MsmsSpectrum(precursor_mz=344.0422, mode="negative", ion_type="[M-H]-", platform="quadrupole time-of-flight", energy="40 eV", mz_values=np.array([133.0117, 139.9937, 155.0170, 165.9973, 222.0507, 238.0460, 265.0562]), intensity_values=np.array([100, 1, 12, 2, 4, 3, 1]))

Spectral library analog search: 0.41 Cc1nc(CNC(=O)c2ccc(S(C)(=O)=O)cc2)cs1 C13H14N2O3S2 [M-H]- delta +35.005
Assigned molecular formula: C17H15NO3S2
Proposed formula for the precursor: C17H14NO3S2-
Interpreted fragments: 155.0170 C7H7O2S-, 133.0117 C8H5S-
Going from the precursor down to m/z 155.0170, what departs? C10H7NOS
Sum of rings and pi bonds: 11
Predicted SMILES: CS(=O)(=O)c1ccc(CNC(=O)c2csc3ccccc23)cc1
Name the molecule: N-[(4-methanesulfonylphenyl)methyl]-1-benzothiophene-3-carboxamide
